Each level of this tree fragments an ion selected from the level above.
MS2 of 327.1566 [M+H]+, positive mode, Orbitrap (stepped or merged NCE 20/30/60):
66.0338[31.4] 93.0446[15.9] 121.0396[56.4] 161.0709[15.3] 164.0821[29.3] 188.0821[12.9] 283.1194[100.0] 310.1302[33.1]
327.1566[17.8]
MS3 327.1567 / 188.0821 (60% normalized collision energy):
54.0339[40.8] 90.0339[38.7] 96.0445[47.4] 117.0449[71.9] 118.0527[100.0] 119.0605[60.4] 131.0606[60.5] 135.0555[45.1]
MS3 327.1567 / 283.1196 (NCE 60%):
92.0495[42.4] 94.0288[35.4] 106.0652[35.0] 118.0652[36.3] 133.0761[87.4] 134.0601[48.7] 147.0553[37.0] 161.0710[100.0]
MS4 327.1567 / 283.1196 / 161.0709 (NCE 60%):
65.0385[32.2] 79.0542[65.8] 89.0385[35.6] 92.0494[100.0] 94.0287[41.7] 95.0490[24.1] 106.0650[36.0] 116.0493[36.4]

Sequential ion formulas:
C16H19N6O2+, minus C6H9N3O gives C10H10N3O+
C16H19N6O2+, minus CH4N2 gives C15H15N4O2+, minus C6H6N2O gives C9H9N2O+
{"formula": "C16H18N6O2", "smiles": "Cc1ncncc1C(=O)N1CCN(c2ncccc2C(N)=O)CC1"}
